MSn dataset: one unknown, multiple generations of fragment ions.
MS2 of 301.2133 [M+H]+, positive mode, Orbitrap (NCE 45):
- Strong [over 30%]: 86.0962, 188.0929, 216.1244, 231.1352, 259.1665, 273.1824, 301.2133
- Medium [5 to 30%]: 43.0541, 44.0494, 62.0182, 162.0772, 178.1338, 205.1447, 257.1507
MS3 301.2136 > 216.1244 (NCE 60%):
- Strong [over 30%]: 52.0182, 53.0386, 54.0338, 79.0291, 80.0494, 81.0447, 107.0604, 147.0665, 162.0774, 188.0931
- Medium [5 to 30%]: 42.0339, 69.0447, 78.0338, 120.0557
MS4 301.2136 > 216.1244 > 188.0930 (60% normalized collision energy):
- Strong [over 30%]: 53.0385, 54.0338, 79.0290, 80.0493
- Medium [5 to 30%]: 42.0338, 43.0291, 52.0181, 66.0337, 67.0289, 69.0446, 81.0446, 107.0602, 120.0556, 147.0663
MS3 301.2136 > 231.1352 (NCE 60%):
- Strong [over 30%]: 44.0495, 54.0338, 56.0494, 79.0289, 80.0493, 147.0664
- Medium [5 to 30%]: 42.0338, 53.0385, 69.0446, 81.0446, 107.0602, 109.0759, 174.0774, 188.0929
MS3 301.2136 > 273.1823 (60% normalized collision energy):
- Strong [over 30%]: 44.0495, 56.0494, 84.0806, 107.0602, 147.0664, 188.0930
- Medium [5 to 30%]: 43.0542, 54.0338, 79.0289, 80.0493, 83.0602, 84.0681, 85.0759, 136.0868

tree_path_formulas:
C16H25N6+ -(C5H11N)-> C11H14N5+ -(C2H4)-> C9H10N5+
C16H25N6+ -(C5H10)-> C11H15N6+
C16H25N6+ -(C2H4)-> C14H21N6+
Q: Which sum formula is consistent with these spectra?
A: C16H24N6
Q: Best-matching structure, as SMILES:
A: c12ccc(N3CCN(C(C)C)CC3)nn1c(C1CCC1)nn2
Q: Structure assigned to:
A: 1-{3-CYCLOBUTYL-[1,2,4]TRIAZOLO[4,3-B]PYRIDAZIN-6-YL}-4-(PROPAN-2-YL)PIPERAZINE
